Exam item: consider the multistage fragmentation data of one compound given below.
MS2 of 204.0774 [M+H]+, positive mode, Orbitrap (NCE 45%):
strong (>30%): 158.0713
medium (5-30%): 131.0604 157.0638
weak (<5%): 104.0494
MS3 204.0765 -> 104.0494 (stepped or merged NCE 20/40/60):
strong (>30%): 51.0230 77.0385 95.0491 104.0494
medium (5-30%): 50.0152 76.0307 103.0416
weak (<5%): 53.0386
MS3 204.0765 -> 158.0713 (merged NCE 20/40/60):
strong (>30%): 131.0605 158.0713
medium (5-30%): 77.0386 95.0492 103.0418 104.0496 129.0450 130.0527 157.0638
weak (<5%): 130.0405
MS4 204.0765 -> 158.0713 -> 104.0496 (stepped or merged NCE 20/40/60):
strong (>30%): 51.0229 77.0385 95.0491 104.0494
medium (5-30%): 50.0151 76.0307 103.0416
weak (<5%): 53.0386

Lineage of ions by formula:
C10H10N3O2+ -(CH2O2)-> C9H8N3+ -(C2H2N2)-> C7H6N+
Q: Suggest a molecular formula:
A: C10H9N3O2
Q: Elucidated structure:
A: O=C(O)CNc1ncnc2ccccc12
